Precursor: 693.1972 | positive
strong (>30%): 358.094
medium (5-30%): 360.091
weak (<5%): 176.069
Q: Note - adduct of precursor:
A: [2M+Na]+
Q: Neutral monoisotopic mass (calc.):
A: 335.1037
Q: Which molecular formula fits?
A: C16H18ClN3O3
Q: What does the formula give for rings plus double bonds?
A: 9
Q: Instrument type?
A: Bruker timsTOF Pro 2
Q: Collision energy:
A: 20/40/60 eV combined
Q: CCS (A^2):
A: 243.9
